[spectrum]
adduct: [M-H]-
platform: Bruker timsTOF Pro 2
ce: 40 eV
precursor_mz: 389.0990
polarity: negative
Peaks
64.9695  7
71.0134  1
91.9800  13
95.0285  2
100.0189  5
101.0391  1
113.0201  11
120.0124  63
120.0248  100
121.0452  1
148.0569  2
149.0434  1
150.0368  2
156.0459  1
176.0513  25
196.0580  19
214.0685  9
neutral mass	390.1061
formula	C16H20F2N2O5S
smiles	C(=O)(CCN1CCCS1(=O)=O)N(CCC(=O)O)Cc1cccc(F)c1F
